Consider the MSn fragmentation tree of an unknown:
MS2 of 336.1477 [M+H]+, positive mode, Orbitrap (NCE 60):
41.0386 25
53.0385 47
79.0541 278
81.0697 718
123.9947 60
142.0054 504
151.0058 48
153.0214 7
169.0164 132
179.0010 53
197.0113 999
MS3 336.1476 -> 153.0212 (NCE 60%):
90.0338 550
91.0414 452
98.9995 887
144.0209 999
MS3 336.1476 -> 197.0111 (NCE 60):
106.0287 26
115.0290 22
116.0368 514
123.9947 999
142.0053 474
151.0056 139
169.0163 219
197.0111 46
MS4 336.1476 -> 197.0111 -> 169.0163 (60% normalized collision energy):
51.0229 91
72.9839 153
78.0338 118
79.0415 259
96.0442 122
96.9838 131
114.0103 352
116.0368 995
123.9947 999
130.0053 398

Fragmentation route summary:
C17H23ClN3O2+ -(C10H17NO2)-> C7H6ClN2+
- Assigned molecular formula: C17H22ClN3O2
- Connectivity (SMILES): CC(C)OC1CCC(NC(=O)c2ncc3cc(Cl)ccn23)CC1
